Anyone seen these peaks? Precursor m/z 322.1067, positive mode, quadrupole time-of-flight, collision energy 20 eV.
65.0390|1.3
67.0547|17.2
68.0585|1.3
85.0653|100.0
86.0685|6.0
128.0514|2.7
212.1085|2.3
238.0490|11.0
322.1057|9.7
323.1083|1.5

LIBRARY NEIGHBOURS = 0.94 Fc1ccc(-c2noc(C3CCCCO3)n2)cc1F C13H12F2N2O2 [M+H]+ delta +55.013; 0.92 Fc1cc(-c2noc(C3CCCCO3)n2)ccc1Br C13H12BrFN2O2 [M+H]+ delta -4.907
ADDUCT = [M+H]+
FORMULA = C14H15F4NO3
SMILES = O=C(CC(F)(F)F)Nc1cc(F)ccc1OCC1CCCO1
